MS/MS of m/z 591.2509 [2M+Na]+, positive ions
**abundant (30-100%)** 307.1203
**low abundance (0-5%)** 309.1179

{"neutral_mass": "284.1307", "formula": "C12H20N4O2S", "instrument": "Bruker timsTOF Pro 2", "collision_energy": "40 eV", "ccs": "247.4"}
